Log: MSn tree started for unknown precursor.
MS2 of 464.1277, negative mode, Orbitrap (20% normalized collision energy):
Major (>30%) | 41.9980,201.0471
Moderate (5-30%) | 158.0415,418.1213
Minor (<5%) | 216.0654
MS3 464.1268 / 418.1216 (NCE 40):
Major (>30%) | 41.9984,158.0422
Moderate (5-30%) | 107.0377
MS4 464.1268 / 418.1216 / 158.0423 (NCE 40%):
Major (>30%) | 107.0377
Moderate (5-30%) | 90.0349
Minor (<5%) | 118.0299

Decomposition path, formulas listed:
C21H20F2N3O7-, minus CH2O2 gives C20H18F2N3O5-, minus C13H12N2O4 gives C7H6F2NO-
Which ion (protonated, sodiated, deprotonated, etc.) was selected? [M+HCOO]-
Provide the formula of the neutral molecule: C20H19F2N3O5
Q: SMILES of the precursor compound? O=C(Nc1ccc(OC(F)F)cc1)NC1CC(=O)N(c2ccc3c(c2)OCCO3)C1
